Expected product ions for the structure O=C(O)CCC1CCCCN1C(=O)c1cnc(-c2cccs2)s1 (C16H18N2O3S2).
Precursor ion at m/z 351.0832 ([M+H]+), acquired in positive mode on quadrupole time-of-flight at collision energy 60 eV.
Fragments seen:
peaks <- data.frame(productMz = c(67.055, 79.055, 81.070, 95.086, 122.006, 138.092, 138.967, 140.107, 165.979, 167.974, 167.994, 193.974),
  rel = c(5, 6, 8, 13, 19, 7, 7, 8, 100, 10, 14, 5))
CCS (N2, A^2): 180.3
